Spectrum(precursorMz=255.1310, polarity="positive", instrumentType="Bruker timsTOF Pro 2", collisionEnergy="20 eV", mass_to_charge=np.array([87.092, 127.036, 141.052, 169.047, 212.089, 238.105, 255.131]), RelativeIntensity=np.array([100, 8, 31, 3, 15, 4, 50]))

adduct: [M+H]+
candidate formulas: C13H16F2N2O (+2.6 ppm), C10H23ClN2OS (+6.9 ppm), C9H23N2O2PS (+7.6 ppm); 15 CHNOPSFCl formulas within 10 ppm
formula: C13H16F2N2O
groups: amide; secondary amine; benzene ring; piperazine; aryl fluoride
smiles: O=C(CCc1ccc(F)cc1F)N1CCNCC1
